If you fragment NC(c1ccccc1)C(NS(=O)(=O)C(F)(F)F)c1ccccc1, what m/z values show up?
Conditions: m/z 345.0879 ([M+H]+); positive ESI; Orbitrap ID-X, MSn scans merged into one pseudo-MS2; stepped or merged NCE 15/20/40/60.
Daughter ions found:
TALL, >30%:
167.0856 194.0965 195.1043 328.0616
MEDIUM, 5-30%:
91.0542 104.0495 152.0620 165.0699 176.0621 178.0777 193.0887 196.1120
